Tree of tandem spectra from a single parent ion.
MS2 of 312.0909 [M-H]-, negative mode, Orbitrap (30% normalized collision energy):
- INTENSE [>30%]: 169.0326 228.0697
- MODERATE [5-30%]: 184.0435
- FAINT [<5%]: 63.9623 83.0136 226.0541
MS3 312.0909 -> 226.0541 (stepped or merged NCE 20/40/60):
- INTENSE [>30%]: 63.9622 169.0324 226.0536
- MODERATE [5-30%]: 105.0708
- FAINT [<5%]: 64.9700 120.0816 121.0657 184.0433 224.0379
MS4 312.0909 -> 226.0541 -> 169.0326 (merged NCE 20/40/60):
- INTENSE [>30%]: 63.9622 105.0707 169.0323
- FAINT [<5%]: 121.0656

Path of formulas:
C14H18NO5S- -(C4H6O2)-> C10H12NO3S- -(C2H3NO)-> C8H9O2S-
Question: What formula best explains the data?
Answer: C14H19NO5S
Question: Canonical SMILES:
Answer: Cc1ccc(S(=O)(=O)N2CCOC(CC(=O)O)C2)cc1C
